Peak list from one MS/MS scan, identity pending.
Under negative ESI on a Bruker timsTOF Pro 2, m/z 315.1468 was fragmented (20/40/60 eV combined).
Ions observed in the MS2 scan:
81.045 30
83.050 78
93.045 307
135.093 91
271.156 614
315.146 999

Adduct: [M-H]-
Formula: C16H20N4O3
Smiles: Cn1nccc1C1OCCCC1CNc1ncccc1C(=O)O
Name: 2-({[(2R,3S)-2-(1-methyl-1H-pyrazol-5-yl)oxan-3-yl]methyl}amino)pyridine-3-carboxylic acid
